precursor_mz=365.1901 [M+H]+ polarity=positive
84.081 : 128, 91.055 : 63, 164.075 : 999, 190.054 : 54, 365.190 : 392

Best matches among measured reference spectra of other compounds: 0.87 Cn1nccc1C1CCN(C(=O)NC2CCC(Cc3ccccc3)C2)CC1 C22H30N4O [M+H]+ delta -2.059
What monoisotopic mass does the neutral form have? 364.1821
Possible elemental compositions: C16H29FN2O4S (-1.1 ppm), C19H28N2O3S (+2.1 ppm), C16H27ClF2N4O (-3.6 ppm); 58 CHNOPSFCl formulas within 10 ppm
Proposed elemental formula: C19H28N2O3S
Which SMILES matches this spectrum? CS(=O)(=O)CC1CCN(C(=O)NC2CCC(Cc3ccccc3)C2)C1
MS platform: Bruker timsTOF Pro 2
Collision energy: 20/40/60 eV combined
Collision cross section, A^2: 183.3
